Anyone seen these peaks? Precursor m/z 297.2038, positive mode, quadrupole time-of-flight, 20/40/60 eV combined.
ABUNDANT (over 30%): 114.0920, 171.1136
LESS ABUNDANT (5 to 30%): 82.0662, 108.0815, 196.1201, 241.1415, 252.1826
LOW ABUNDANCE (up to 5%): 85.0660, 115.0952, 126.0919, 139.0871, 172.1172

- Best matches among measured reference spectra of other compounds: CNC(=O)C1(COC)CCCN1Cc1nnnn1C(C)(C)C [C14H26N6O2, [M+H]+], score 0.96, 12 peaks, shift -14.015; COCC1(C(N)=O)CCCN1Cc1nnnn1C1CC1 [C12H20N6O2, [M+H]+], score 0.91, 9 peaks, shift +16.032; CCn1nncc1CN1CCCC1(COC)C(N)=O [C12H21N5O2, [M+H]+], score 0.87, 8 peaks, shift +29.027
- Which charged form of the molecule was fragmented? [M+H]+
- Which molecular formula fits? C13H24N6O2
- MS2 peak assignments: 252.1826 C12H22N5O+, 241.1415 C9H17N6O2+, 196.1201 C8H14N5O+, 171.1136 C8H15N2O2+, 126.0919 C7H12NO+, 114.0920 C6H12NO+, 108.0815 C7H10N+, 82.0662 C5H8N+
- Index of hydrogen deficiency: 5
- Translate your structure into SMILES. n1nnn(C(C)(C)C)c1CN1CCCC1(COC)C(N)=O
